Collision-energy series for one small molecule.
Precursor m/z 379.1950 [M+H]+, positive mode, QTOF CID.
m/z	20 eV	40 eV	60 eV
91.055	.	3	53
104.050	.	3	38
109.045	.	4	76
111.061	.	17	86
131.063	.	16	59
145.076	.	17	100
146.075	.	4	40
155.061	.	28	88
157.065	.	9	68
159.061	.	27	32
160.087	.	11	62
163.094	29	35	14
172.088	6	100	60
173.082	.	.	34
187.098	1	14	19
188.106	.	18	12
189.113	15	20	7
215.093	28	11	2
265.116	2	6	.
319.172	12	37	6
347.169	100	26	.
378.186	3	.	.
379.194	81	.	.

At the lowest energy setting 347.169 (C18H21F2N4O+) is the base peak; at the highest, 145.076 (C9H9N2+) is.
Q: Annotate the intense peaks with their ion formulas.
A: 347.169 C18H21F2N4O+; 319.172 C17H21F2N4+; 215.093 C11H11N4O+; 189.113 C10H13N4+; 188.106 C12H14NO+; 187.098 C10H11N4+; 173.082 C9H9N4+; 163.094 C8H13F2O+
Q: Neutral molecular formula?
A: C19H24F2N4O2
Q: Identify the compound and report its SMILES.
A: COC1(C(=O)Nc2cccc(Nc3cnn(C)c3)c2)CCC(C(F)F)CC1
